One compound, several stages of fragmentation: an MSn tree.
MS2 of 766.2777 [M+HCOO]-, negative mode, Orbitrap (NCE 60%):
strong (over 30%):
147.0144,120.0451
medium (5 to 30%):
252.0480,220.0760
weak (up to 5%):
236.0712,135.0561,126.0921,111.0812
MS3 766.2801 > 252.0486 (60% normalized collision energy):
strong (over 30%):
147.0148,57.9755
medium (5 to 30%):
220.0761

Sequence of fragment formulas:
C42H44N3O9S- -(C27H34N2O8)-> C15H10NOS-
Provide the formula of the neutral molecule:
C41H43N3O7S
Q: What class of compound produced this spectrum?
Oxazoles
Putative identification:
Tubacin
Putative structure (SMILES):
O=C(CCCCCCC(=O)Nc1ccc(C2OC(CSc3nc(-c4ccccc4)c(-c4ccccc4)o3)CC(c3ccc(CO)cc3)O2)cc1)NO
